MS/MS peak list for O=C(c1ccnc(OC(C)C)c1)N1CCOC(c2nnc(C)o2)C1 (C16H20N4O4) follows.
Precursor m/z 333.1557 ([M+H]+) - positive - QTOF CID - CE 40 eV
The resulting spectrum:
m/z: 122.0239 94.0289 207.0769 165.0665 249.0988 114.0551 189.0666 291.1089 121.0398 127.0504 66.0338 85.0397 177.0661 145.0408 178.0631
Int.: 100 29 26 19 11 9 8 5 4 3 3 3 3 3 2
ion: [C6H4NO2+] [C5H4NO+] [C10H11N2O3+] [C8H9N2O2+] [C11H13N4O3+] [C5H8NO2+] [C10H9N2O2+] [C13H15N4O4+] [C6H5N2O+] [C5H7N2O2+] [C4H4N+] [C3H5N2O+] [C9H9N2O2+] [C8H5N2O+] [C8H8N3O2+]
CCS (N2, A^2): 176.6
